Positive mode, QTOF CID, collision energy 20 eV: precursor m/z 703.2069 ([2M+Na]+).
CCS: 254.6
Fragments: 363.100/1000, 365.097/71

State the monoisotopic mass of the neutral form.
340.1093
Empirical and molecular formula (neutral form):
C15H20N2O5S
